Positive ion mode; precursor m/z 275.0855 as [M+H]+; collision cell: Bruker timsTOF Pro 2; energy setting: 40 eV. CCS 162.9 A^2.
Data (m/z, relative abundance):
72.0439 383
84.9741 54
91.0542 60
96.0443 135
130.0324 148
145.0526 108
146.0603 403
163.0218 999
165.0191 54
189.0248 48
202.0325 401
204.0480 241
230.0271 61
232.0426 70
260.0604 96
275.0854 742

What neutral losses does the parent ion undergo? CH3 (a methyl radical) to 260.0604, C2H7N (dimethylamine or ethylamine) to 230.0271
Proposed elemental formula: C14H14N2O2S
Proposed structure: CN(C)C(=O)c1cnc(-c2ccc3c(c2)CCO3)s1
